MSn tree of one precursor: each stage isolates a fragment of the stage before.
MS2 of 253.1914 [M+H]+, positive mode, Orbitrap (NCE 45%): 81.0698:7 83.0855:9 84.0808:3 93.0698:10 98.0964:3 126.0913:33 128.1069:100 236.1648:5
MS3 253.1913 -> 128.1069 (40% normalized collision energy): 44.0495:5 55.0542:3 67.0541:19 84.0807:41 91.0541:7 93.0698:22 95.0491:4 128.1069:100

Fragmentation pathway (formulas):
C14H25N2O2+ -(C7H11NO)-> C7H14NO+
FORMULA	C14H24N2O2
SMILES	NC1CCCC(C(=O)N2C3CCC2CC(O)C3)C1
